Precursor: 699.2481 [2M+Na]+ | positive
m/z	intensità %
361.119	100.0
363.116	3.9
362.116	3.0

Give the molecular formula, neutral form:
C16H22N2O4S
Instrument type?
Bruker timsTOF Pro 2
Which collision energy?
20/40/60 eV combined
Collision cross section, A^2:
260.6
